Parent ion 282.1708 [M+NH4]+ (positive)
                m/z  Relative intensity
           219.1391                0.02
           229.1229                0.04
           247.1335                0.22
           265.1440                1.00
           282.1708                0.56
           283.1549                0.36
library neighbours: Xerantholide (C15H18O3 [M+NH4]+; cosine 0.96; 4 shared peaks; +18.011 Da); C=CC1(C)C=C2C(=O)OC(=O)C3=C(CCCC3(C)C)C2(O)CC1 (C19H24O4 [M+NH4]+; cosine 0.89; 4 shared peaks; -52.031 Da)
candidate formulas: C12H21FO5 (-1.2 ppm), C16H16N4 (-2.0 ppm), C15H20O4 (+3.1 ppm), C13H25FS2 (-4.5 ppm); 7 CHNOPSFCl formulas within 5 ppm
formula: C15H20O4
fragments: 265.1440 C15H21O4+, 247.1335 C15H19O3+, 229.1229 C15H17O2+
class: Organoheterocyclic compounds / Oxanes
smiles: C=C(C(=O)O)C1CC2(C)C(=O)CCC23OC1CC3C
name: Ambrosic acid
instrument: Orbitrap ID-X
collision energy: 15% (normalized)
